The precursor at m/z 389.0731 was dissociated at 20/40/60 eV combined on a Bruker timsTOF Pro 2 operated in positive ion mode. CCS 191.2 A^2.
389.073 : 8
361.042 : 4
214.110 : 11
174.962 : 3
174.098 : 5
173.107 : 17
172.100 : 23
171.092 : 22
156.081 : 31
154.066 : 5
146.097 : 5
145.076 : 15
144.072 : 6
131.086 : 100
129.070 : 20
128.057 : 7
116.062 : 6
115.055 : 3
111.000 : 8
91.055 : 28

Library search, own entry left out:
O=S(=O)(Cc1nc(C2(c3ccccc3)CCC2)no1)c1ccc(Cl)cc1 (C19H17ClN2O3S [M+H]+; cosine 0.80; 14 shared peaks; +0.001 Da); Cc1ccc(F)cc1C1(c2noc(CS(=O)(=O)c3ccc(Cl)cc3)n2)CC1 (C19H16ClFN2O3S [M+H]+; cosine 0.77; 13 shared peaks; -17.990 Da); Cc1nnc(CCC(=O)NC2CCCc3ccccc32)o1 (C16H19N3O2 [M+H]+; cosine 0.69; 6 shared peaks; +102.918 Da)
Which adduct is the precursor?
[M+H]+
Possible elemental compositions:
C19H17ClN2O3S (+2.5 ppm), C13H19ClF2N2O5S (-3.4 ppm), C12H16N6O5S2 (+8.9 ppm), C13H13F5N2O6 (-9.2 ppm); 211 CHNOPSFCl formulas within 10 ppm
Chemical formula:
C19H17ClN2O3S
Give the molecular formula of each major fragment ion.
172.100 C11H12N2+, 171.092 C11H11N2+, 131.086 C10H11+, 129.070 C10H9+, 91.055 C7H7+
Q: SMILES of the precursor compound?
O=S(=O)(Cc1nc(C2CCCc3ccccc32)no1)c1ccc(Cl)cc1
